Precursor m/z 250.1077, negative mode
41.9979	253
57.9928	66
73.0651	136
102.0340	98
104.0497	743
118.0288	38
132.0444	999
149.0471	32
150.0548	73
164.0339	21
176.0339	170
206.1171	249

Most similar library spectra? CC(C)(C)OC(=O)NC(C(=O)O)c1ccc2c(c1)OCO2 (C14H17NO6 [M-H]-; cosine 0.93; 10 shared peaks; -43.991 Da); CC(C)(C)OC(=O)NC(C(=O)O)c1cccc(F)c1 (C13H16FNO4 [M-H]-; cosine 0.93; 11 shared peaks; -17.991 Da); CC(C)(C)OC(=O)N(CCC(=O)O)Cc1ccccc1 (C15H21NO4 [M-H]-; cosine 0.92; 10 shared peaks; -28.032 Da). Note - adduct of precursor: [M-H]-. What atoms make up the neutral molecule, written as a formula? C13H17NO4. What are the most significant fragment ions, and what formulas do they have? 132.0444 C8H6NO-, 104.0497 C7H6N-, 41.9979 CNO-. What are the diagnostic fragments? 41.9979 = cyanate. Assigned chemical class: Carboxylic acids and derivatives. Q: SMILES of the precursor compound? CC(C)(C)OC(=O)NC(C(=O)O)c1ccccc1. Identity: Boc-Phg-OH. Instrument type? Orbitrap ID-X. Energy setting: 15% (normalized).
